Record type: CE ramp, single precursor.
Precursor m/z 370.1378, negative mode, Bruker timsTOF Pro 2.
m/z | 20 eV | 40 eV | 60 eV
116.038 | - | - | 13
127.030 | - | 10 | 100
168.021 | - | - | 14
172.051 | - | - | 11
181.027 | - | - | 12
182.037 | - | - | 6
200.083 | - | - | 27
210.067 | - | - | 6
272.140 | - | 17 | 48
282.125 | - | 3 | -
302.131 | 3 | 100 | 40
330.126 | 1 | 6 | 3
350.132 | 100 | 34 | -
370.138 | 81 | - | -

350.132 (C17H18F2N3O3-) dominates at low energy and 127.030 (C8H3N2-) at high energy.
1. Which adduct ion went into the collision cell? [M-H]-
2. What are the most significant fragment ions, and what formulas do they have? 350.132 C17H18F2N3O3-; 302.131 C16H17FN3O2-; 272.140 C15H18N3O2-; 200.083 C11H10N3O-; 172.051 C9H6N3O-; 127.030 C8H3N2-; 116.038 C7H4N2-
3. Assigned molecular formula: C17H20F3N3O3
4. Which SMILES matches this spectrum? CCN(CC1CCOC1)C(=O)c1ccc2c(c1)[nH]c(=O)n2CC(F)(F)F
